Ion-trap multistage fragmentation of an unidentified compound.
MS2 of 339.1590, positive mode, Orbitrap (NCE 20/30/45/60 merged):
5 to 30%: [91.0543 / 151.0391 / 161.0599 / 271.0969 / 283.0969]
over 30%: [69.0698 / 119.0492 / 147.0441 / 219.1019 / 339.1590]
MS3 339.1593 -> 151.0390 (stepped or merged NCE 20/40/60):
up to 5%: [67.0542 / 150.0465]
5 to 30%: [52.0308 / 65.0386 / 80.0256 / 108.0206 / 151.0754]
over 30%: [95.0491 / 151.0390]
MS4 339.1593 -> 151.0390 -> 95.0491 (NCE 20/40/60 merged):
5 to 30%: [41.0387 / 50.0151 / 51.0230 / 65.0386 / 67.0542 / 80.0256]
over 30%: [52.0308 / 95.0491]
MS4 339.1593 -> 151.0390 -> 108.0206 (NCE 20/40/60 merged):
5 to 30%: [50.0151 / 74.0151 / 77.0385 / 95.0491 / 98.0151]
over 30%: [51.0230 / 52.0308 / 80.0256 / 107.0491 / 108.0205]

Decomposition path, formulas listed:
C21H23O4+ -(C13H16O)-> C8H7O3+ -(C2O2)-> C6H7O+
C21H23O4+ -(C13H16O)-> C8H7O3+ -(C2H3O)-> C6H4O2+
How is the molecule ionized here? [M+H]+. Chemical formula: C21H22O4. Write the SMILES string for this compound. COc1cc2c(cc1CC=C(C)C)C(=O)CC(c1ccc(O)cc1)O2. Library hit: Bavachinin.
